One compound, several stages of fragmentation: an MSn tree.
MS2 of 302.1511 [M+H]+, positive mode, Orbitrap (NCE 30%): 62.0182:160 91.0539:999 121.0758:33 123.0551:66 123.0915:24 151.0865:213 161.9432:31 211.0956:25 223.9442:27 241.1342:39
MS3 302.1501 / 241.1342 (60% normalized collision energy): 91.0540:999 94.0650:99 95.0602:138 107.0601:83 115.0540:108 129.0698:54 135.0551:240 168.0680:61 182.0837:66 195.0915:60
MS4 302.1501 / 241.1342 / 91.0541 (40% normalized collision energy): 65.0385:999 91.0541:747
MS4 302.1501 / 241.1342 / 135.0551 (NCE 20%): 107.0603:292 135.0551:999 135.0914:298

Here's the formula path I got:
C16H20N3O3+, minus CH3NO2 gives C15H17N2O+, minus C8H10N2O gives C7H7+
C16H20N3O3+, minus CH3NO2 gives C15H17N2O+, minus C8H10 gives C7H7N2O+
FORMULA	C16H19N3O3
SMILES	Cn1cc(C2CCOC2C(=O)NOCc2ccccc2)cn1
